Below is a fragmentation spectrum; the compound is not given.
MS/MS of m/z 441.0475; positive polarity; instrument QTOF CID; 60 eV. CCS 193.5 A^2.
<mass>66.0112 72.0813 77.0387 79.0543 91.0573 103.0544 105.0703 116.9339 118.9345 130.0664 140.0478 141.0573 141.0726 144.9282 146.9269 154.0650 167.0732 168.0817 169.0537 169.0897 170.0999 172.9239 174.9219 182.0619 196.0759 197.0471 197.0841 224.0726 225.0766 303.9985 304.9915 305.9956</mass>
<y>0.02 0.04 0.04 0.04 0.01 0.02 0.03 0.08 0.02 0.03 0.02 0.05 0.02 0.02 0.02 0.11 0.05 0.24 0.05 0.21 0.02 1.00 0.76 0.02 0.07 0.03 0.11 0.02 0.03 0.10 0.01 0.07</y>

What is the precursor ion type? [M+H]+. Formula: C18H21BrN2O4S. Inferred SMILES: CCN(CC)S(=O)(=O)c1ccc2c(c1)CCCN2C(=O)c1ccc(Br)o1.
